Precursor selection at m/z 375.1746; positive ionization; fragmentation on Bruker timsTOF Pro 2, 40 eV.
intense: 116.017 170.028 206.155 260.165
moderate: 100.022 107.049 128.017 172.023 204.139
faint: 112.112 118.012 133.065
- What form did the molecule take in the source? [M+H]+
- Neutral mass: 374.1664
- PRECURSOR_FORMULA: C20H27N2O3S+
- Product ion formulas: 260.165 C16H22NO2+; 206.155 C13H20NO+; 170.028 C7H8NO2S+; 128.017 C5H6NOS+; 116.017 C4H6NOS+
- Annotate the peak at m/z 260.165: C16H22NO2+
- Fragment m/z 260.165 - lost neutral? C4H5NOS
- Diagnostic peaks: 107.049 = hydroxybenzyl
- Anyone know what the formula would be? C20H26N2O3S
- Hydrogen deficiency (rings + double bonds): 9
- Moieties: amide; phenol; benzene ring; piperidine; thiazole
- Compound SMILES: Cc1csc(=O)n1CCC(=O)N1CCC(CCc2ccc(O)cc2)CC1
